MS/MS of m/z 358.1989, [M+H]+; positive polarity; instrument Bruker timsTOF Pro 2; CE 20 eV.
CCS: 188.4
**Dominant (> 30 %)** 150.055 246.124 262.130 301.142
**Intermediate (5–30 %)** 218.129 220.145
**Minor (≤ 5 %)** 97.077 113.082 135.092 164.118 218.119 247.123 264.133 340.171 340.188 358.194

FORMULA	C17H23N7O2
SMILES	C(=O)(NCc1ncn(C)n1)C1CC(=O)N(C2CC2)C1c1cnn(C)c1C
